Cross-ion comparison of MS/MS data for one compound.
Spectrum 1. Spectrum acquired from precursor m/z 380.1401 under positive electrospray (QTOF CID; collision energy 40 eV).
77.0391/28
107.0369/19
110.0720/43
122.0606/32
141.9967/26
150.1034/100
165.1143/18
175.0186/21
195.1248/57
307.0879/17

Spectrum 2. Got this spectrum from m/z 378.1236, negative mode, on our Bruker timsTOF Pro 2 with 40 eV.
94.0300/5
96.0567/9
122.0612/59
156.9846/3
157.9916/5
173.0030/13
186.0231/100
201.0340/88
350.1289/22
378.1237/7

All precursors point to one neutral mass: 379.1328 from 380.1401 as [M+H]+, 379.1309 from 378.1236 as [M-H]-.
{"formula": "C16H21N5O4S", "fragments": "from the [M+H]+ precursor, 195.1248 C9H15N4O+, 150.1034 C8H12N3+, 141.9967 C5H4NO2S+, 122.0606 C7H8NO+, 110.0720 C5H8N3+", "smiles": "CCOc1ccc(S(=O)(=O)NC2CCCN(c3ccnn3C)C2=O)cn1"}
